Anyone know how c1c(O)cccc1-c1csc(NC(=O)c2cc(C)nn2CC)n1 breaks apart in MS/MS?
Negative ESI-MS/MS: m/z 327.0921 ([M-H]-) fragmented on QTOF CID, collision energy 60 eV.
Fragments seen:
DOMINANT [above 30% of base peak]: 81.047 [C4H5N2-]; 149.047; 177.078 | INTERMEDIATE [5-30%]: 109.078 [C6H9N2-]; 118.029 [C7H4NO-]; 143.025; 149.007; 157.040; 164.018; 189.013 [C9H5N2OS-] | MINOR [below 5%]: 68.051; 80.982; 162.002; 190.022 [C9H6N2OS-]
Collision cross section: 183.5
